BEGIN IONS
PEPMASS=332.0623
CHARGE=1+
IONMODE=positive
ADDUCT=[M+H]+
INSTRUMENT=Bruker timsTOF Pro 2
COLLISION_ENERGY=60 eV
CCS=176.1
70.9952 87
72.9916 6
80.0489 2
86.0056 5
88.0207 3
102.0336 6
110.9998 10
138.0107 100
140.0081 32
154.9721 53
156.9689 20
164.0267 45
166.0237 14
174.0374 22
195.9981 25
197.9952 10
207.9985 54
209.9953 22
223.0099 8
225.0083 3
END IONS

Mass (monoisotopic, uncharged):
331.0546
Can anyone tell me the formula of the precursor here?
C16H15ClN3OS+
Annotate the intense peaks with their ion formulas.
207.9985 C10H7ClNS+; 195.9981 C9H7ClNS+; 174.0374 C10H8NS+
What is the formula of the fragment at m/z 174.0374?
C10H8NS+
What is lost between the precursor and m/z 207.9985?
C6H8N2O
Empirical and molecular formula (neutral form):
C16H14ClN3OS
double_bond_equivalents:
11
Structural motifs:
amide, nitrile, benzene ring, thiazole, aryl chloride
Annotation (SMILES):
N#CC1(CC(=O)NCc2cnc(-c3ccc(Cl)cc3)s2)CC1
